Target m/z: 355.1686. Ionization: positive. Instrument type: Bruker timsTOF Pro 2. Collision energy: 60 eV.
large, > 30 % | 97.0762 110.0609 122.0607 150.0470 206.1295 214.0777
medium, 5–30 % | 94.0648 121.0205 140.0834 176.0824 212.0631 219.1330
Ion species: [M+H]+
What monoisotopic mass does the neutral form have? 354.1604
Deduce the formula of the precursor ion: C18H20FN6O+
Peak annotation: 206.1295 C11H16N3O+, 150.0470 C7H5FN3+, 121.0205 C6H2FN2+
Give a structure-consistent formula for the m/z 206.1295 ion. C11H16N3O+
How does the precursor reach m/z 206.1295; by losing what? C7H4FN3
Determine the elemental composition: C18H19FN6O
Determine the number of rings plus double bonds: 12
What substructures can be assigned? phenol; aniline nitrogen; nitrile; pyridine; pyrrolidine; pyrimidine; aryl fluoride
SMILES: N#Cc1cnc(N2CCC(c3cc(O)nc(N4CCCC4)n3)C2)c(F)c1
